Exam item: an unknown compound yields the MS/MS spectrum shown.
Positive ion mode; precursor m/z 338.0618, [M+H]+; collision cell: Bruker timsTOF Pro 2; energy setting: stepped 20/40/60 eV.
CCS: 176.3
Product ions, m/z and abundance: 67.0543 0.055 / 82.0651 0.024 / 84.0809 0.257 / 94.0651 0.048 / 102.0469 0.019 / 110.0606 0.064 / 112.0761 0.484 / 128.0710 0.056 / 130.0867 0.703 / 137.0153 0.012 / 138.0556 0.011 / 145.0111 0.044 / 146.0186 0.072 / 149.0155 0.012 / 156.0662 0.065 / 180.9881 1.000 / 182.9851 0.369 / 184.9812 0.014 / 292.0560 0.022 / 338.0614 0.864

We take [M+H]+, so the intact neutral weighs 338.0618 - 1.0073 = 337.0545 Da.
Mass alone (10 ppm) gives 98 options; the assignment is C16H16ClNO3S, error +1.7 ppm, RDBE 9.
The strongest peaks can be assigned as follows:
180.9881 C9H6ClS+, loss of C7H11NO3
156.0662 C7H10NO3+, loss of C9H7ClS
146.0186 C9H6S+, loss of C7H11ClNO3
130.0867 C6H12NO2+, loss of C10H5ClOS
128.0710 C6H10NO2+, loss of C10H7ClOS
112.0761 C6H10NO+, loss of C10H7ClO2S
110.0606 C6H8NO+, loss of C10H9ClO2S
84.0809 C5H10N+, loss of C11H7ClO3S; tetrahydropyridinium (piperidine type)
67.0543 C5H7+, loss of C11H10ClNO3S
Formula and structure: C16H16ClNO3S; O=C(O)C1CCN(C(=O)Cc2csc3ccc(Cl)cc23)CC1
